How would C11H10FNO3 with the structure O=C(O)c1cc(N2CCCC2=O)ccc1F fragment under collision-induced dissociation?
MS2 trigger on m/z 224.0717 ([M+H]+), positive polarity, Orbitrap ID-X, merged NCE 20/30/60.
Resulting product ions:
<peaks>
MZ=41.039|INT=0.026
MZ=69.033|INT=0.022
MZ=83.029|INT=0.072
MZ=103.054|INT=0.046
MZ=109.045|INT=0.054
MZ=122.040|INT=0.105
MZ=123.048|INT=0.043
MZ=130.065|INT=0.060
MZ=133.045|INT=0.025
MZ=135.048|INT=0.056
MZ=150.035|INT=0.209
MZ=150.071|INT=0.026
MZ=178.066|INT=0.126
MZ=196.077|INT=0.037
MZ=206.061|INT=1.000
MZ=224.072|INT=0.217
</peaks>
